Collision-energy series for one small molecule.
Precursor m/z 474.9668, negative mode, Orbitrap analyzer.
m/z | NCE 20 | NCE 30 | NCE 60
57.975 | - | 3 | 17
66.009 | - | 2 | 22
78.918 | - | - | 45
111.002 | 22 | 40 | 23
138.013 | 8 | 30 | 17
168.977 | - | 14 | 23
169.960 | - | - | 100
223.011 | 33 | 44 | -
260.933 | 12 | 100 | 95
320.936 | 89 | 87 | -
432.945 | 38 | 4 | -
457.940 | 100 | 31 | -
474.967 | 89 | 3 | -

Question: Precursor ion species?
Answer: [M-H]-
Question: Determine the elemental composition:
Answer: C14H17BrN6O2S3
Question: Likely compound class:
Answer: Benzenoids > Benzene and substituted derivatives > Benzenesulfonamides
Question: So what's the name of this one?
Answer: Ebrotidine
Question: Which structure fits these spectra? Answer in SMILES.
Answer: NC(N)=Nc1nc(CSCCN=CNS(=O)(=O)c2ccc(Br)cc2)cs1
